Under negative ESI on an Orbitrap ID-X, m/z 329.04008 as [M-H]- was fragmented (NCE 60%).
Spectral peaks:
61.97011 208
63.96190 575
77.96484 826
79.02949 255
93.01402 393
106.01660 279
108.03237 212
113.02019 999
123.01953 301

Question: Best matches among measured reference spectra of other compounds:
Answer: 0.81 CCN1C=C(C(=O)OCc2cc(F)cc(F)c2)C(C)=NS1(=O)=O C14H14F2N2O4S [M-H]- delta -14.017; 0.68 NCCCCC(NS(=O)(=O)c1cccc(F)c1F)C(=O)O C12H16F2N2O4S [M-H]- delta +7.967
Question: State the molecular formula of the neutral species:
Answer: C13H12F2N2O4S
Question: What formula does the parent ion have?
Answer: C13H11F2N2O4S-
Question: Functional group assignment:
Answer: ester, sulfonamide, benzene ring, aryl fluoride
Question: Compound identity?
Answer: 2,5-DIFLUOROBENZYL 2,5-DIMETHYL-2H-1,2,6-THIADIAZINE-4-CARBOXYLATE 1,1-DIOXIDE
Question: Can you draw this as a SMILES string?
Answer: CC1=NS(=O)(=O)N(C)C=C1C(=O)OCc1cc(F)ccc1F
